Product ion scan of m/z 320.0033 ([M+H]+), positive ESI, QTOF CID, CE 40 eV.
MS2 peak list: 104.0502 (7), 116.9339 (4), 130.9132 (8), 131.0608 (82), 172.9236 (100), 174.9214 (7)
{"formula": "C13H10BrN3O2", "smiles": "O=C(NCc1nc2ccccc2[nH]1)c1ccoc1Br"}
